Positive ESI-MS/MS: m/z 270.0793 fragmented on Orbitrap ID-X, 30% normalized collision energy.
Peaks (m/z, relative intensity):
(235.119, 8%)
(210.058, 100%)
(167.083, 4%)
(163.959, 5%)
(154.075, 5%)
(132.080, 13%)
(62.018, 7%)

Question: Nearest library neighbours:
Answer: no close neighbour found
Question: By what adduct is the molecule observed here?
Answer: [M+H]+
Question: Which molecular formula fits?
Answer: C12H15NO4S
Question: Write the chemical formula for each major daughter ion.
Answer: 210.058 C10H12NO2S+, 132.080 C9H10N+
Question: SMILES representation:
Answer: c12ccccc1CCN(S(C)(=O)=O)C2CC(=O)O
